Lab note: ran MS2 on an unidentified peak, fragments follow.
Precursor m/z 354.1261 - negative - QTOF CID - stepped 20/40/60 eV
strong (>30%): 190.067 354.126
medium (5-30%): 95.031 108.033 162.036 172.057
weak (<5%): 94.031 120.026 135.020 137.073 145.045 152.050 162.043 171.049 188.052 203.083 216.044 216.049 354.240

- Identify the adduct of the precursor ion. [M-H]-
- So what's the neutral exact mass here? 355.1332
- Formula, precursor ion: C19H17FN3O3-
- Predicted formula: C19H18FN3O3
- Which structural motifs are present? amide, benzene ring, pyridine, aryl fluoride
- Resolved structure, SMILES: CCn1cc(NC(=O)CCc2ncc(-c3ccc(F)cc3)o2)ccc1=O
